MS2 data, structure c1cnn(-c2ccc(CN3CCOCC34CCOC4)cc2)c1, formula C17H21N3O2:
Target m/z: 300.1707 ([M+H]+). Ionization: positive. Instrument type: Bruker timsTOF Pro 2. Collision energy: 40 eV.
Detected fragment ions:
{157.0770; 100 C10H9N2+ / 130.0657; 10 C9H8N+ / 128.0625; 8 / 127.0548; 4 / 103.0548; 3 C8H7+}
CCS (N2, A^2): 173.3
